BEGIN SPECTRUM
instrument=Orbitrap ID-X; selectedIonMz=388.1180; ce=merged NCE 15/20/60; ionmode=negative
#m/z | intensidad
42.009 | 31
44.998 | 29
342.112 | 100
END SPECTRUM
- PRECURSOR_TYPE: [M+HCOO]-
- Neutral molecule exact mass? 343.1200
- Formula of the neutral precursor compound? C17H18ClN5O
- What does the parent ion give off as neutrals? CH2O2 (formic acid from the adduct) to 342.112
- Best-matching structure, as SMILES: n1nnn(CC)c1NCc1cc(Cl)ccc1OCc1ccccc1
